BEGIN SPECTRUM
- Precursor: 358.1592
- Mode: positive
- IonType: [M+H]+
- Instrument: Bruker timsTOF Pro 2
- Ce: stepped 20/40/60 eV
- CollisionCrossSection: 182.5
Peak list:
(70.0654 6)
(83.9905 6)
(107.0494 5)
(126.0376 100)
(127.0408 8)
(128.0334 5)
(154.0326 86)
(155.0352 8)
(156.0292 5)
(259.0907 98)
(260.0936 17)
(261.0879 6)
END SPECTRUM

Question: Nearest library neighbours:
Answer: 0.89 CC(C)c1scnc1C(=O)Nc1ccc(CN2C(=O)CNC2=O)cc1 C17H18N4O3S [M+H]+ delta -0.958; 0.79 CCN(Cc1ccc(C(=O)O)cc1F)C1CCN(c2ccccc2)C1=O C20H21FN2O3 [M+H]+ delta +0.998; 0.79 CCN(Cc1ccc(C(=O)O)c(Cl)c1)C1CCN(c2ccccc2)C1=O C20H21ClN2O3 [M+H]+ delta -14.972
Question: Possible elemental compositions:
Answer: C19H23N3O2S (+2.3 ppm), C9H21F2N9O2S (+3.4 ppm), C21H21F2NO2 (-5.9 ppm), C12H24FN3O8 (-7.9 ppm); 66 CHNOPSFCl formulas within 10 ppm
Question: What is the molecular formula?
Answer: C19H23N3O2S
Question: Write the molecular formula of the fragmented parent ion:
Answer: C19H24N3O2S+
Question: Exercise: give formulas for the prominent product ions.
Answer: 259.0907 C14H15N2OS+, 154.0326 C7H8NOS+, 126.0376 C6H8NS+, 83.9905 C3H2NS+, 70.0654 C4H8N+
Question: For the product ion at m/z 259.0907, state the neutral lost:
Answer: C5H9NO
Question: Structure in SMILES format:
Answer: CCCc1ncc(C(=O)Nc2ccc(CN(C(C)=O)C3CC3)cc2)s1
Question: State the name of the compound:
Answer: N-{4-[(N-cyclopropylacetamido)methyl]phenyl}-2-propyl-1,3-thiazole-5-carboxamide
